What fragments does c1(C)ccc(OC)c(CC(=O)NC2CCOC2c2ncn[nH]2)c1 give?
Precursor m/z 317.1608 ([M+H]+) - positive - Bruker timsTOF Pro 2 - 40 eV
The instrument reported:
77.039=5 "C6H5+";79.055=7 "C6H7+";103.055=6 "C8H7+";105.070=84 "C8H9+";107.086=9 "C8H11+";110.072=18 "C5H8N3+";120.056=5 "C6H6N3+";125.083=33 "C5H9N4+";135.082=100 "C9H11O+";137.083=82 "C6H9N4+";138.067=14 "C6H8N3O+";155.094=62 "C6H11N4O+"
